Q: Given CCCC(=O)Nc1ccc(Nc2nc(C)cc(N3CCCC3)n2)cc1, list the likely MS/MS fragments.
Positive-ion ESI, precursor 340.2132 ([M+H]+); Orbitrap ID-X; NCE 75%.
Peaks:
S (30-100%):
340.2134 [C19H26N5O+]	310.1666 [C17H20N5O+]	271.1560 [C15H19N4O+]	270.1717 [C15H20N5+]	269.1640	268.1564 [C15H18N5+]	254.1404 [C14H16N5+]	253.1451 [C15H17N4+]	242.1528	199.0980 [C11H11N4+]	163.1103 [C9H13N3+]	145.0759 [C9H9N2+]	96.0806	95.0602 [C5H7N2+]	93.0571 [C6H7N+]	72.0806 [C4H10N+]	70.0650 [C4H8N+]
M (5-30%):
134.0711 [C7H8N3+]	118.0650 [C8H8N+]	91.0541
